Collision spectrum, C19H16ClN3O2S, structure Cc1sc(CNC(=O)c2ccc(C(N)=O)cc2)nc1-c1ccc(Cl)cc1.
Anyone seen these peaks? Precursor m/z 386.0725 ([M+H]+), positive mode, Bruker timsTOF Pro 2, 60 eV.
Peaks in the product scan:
75.023 : 15,
103.019 : 95,
120.045 : 24,
147.027 : 19,
148.040 : 39,
180.988 : 22,
181.996 : 100
CCS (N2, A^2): 199.1
